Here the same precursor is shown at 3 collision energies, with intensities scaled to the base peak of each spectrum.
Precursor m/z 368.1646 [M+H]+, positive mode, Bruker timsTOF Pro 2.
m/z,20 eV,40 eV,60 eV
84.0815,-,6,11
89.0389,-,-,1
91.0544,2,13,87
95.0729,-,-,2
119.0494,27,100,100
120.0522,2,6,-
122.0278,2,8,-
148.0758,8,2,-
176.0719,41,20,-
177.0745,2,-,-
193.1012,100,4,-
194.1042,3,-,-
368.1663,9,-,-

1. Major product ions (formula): 176.0719 C10H10NO2+; 119.0494 C8H7O+; 91.0544 C7H7+; 84.0815 C5H10N+
2. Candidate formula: C17H25N3O4S
3. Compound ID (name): N-[1-(ethanesulfonyl)piperidin-4-yl]-2-[(4-methylphenyl)formamido]acetamide
4. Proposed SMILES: CCS(=O)(=O)N1CCC(NC(=O)CNC(=O)c2ccc(C)cc2)CC1
